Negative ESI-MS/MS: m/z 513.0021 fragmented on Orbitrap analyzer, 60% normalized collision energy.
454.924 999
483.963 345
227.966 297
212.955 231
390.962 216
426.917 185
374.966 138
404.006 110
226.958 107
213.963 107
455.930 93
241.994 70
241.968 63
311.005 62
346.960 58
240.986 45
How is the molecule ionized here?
[M-H]-
Elemental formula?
C18H18N4O6S4
Assigned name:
ABTS
Report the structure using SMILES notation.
CCn1c(=NN=c2sc3cc(S(=O)(=O)O)ccc3n2CC)sc2cc(S(=O)(=O)O)ccc21
